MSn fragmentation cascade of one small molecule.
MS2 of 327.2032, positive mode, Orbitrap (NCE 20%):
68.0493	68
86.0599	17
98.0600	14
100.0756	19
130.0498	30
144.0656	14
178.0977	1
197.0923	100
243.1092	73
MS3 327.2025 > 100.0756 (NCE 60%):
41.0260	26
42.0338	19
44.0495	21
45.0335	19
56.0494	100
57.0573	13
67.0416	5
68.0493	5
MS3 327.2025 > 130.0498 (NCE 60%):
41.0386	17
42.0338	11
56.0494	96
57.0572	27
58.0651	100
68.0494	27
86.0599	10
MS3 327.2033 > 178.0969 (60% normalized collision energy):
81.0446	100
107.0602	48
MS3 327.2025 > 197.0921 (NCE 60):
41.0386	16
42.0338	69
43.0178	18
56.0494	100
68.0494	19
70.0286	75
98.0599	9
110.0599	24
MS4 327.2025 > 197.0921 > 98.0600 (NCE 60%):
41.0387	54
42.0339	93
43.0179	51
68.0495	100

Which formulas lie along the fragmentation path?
C15H27N4O4+ -(C10H17N3O3)-> C5H10NO+
C15H27N4O4+ -(C10H19N3O)-> C5H8NO3+
ADDUCT	[M+H]+
FORMULA	C15H26N4O4
SMILES	CC(C)CC(C)OC(=O)N1CCOC(Cn2cc(CO)nn2)C1
